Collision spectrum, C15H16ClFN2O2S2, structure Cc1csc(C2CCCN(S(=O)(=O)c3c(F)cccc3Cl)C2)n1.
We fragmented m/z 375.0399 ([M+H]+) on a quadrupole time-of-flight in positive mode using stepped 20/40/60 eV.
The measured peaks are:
375.041 100
262.010 3
245.042 2
192.952 6
181.080 6
166.069 4
152.053 16
144.986 2
139.045 5
138.037 3
137.030 3
128.991 3
126.038 36
113.030 3
112.022 2
100.022 11
83.073 5
82.066 4
68.050 2
CCS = 173.6
